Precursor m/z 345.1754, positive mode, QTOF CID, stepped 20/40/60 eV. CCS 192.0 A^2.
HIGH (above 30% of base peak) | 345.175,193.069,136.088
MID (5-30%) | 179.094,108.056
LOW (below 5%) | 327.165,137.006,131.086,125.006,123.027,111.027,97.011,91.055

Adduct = [M+H]+
Candidate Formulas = C17H29ClN2OS (-2.3 ppm), C18H24N4OS (+3.0 ppm), C15H22F2N4O3 (+6.2 ppm); 49 CHNOPSFCl formulas within 10 ppm
Formula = C18H24N4OS
Fragments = 193.069 C11H13OS+; 179.094 C8H11N4O+; 136.088 C7H10N3+; 125.006 C6H5OS+; 108.056 C5H6N3+
Groups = amide, thiophene
Smiles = O=C(NCCc1nnc2n1CCC2)c1cc2c(s1)CCCCCC2
